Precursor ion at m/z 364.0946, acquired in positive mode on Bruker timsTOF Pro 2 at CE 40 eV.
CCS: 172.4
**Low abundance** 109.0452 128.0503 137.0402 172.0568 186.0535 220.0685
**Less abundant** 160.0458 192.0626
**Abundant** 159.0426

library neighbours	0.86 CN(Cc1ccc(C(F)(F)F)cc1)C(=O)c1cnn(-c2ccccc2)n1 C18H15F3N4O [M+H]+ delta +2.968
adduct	[M+H]+
candidate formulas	C14H14ClF4N5 (-0.2 ppm), C17H18FN3OS2 (-0.6 ppm), C12H10F5N7O (+1.7 ppm), C14H16F3N3O3S (+2.4 ppm), C10H12F3N9OS (+9.8 ppm); 114 CHNOPSFCl formulas within 10 ppm
formula	C14H16F3N3O3S
rdbe	7
smiles	CCCn1c(CO)nnc1S(=O)(=O)Cc1ccccc1C(F)(F)F
